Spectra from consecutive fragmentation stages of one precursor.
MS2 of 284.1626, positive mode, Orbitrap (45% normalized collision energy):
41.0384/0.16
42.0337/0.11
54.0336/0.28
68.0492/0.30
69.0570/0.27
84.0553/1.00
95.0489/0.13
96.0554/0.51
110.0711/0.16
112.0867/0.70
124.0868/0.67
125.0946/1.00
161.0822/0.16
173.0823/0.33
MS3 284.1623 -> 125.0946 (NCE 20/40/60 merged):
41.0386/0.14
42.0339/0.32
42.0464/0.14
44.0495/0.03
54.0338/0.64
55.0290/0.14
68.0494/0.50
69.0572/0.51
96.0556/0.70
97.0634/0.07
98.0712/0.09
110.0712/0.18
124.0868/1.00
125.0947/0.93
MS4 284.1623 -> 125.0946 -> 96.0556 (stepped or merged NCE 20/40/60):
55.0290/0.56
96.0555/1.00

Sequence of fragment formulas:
C14H18N7+ -(C8H7N4)-> C6H11N3+ -(C2H5)-> C4H6N3+
Adduct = [M+H]+
Formula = C14H17N7
Smiles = c1nn(-c2ccccc2)nc1NCc1c(C)nnn1CC
